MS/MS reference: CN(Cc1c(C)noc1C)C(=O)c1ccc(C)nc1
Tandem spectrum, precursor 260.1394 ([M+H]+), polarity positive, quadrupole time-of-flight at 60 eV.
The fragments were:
| m/z | rel. int. | ion |
|---|---|---|
| 77.0399 | 7 | C6H5+ |
| 78.0351 | 28 | C5H4N+ |
| 92.0506 | 58 | C6H6N+ |
| 93.0585 | 91 | C6H7N+ |
| 94.0661 | 100 | C6H8N+ |
| 122.0607 | 25 | C7H8NO+ |
| 149.0713 | 6 | C8H9N2O+ |
| 151.0876 | 7 | C8H11N2O+ |
CCS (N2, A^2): 160.6
